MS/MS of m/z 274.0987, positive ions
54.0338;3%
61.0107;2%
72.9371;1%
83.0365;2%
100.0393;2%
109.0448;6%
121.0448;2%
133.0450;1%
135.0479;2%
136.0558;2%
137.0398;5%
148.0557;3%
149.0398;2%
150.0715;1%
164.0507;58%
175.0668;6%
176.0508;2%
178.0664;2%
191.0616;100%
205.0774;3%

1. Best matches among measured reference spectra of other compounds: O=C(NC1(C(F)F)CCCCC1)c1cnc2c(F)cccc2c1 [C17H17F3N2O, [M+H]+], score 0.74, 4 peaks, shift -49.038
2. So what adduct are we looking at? [M+H]+
3. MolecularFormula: C14H12FN3O2
4. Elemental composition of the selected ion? C14H13FN3O2+
5. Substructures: benzene ring; pyrazole; aryl fluoride
6. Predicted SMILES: Cn1nccc1-c1ccc(F)cc1OCc1ccon1
7. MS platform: Orbitrap ID-X
8. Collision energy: NCE 60%
